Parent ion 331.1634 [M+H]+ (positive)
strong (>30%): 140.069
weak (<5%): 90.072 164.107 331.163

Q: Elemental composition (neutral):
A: C16H21F3N2O2
Q: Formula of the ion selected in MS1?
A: C16H22F3N2O2+
Q: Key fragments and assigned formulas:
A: 140.069 C5H9F3N+
Q: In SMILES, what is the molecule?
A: CC(C(=O)N1Cc2ccccc2OCC1C)N(C)CC(F)(F)F
Q: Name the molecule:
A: 2-[methyl(2,2,2-trifluoroethyl)amino]-1-(3-methyl-2,3,4,5-tetrahydro-1,4-benzoxazepin-4-yl)propan-1-one
Q: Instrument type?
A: Bruker timsTOF Pro 2
Q: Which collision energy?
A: 20/40/60 eV combined
Q: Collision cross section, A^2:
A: 167.0
